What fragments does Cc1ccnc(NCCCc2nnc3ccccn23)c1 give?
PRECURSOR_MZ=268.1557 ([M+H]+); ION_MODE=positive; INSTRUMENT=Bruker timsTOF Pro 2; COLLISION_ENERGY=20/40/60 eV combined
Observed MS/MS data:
{160.0877, 999} {268.1567, 890} {93.0453, 213} {132.0565, 141} {174.1034, 55} {78.0349, 50}
